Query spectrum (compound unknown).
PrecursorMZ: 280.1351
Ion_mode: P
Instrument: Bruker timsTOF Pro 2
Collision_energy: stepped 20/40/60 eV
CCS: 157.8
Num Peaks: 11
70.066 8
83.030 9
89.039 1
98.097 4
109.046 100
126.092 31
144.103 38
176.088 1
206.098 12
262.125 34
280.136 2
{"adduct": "[M+H]+", "neutral_mass": "279.1271", "precursor_ion": "C15H19FNO3+", "neutral_losses": "H2O (water) to 262.125, C3H6O2 (C3H6O2 (methyl acetate or propionic acid)) to 206.098", "diagnostic_ions": "109.046 = fluorobenzyl", "formula": "C15H18FNO3", "name": "3-[N-cyclopropyl-2-(2-fluorophenyl)acetamido]-2-methylpropanoic acid", "smiles": "CC(CN(C(=O)Cc1ccccc1F)C1CC1)C(=O)O"}
